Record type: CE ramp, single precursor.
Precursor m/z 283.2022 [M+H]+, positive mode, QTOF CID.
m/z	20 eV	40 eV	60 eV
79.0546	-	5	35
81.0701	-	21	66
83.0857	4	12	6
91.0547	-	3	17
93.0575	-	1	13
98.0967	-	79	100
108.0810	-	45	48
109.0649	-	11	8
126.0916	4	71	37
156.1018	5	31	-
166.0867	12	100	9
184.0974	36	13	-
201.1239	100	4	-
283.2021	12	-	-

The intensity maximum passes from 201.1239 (C9H17N2O3+) at low energy to 98.0967 (C6H12N+) at high energy.
FRAGMENTS: 201.1239 C9H17N2O3+, 184.0974 C9H14NO3+, 166.0867 C9H12NO2+, 156.1018 C8H14NO2+, 126.0916 C7H12NO+, 109.0649 C7H9O+, 108.0810 C7H10N+, 98.0967 C6H12N+
FORMULA: C15H26N2O3
SMILES: CC1CCC(C(N)=O)CN1C(=O)COC1CCCCC1
